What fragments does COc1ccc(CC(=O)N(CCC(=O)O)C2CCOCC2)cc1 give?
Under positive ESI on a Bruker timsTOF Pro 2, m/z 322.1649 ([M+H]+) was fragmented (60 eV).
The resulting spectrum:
Intense (>30%): [121.065]
Moderate (5-30%): [77.039	78.047	91.054]
Faint (<5%): [70.066	106.041]
